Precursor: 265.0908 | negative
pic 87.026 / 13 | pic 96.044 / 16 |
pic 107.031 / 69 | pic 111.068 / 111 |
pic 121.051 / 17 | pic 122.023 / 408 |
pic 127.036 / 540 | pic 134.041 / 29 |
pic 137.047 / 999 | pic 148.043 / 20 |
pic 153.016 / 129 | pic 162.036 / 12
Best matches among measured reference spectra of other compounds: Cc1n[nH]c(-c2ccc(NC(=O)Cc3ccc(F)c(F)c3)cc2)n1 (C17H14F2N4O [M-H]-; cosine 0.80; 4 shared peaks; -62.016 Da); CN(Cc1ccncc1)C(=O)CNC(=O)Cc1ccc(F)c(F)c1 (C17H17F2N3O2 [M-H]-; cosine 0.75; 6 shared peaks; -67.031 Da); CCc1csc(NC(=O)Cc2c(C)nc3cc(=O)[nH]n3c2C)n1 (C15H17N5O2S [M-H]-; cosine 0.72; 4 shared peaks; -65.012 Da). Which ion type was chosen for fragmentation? [M-H]-. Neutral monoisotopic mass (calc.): 266.0979. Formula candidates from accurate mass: C12H12F2N4O (+0.6 ppm), C12H20F2S2 (+2.4 ppm), C11H19FO4S (-2.8 ppm), C14H15FO4 (+9.9 ppm); 19 CHNOPSFCl formulas within 10 ppm. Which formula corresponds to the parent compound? C12H12F2N4O. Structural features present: amide; benzene ring; aryl fluoride. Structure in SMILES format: [nH]1nc(CC)nc1NC(=O)Cc1cccc(F)c1F. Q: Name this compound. 2-(2,3-difluorophenyl)-N-(3-ethyl-1H-1,2,4-triazol-5-yl)acetamide. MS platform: Bruker timsTOF Pro 2. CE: 40 eV. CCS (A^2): 160.2.
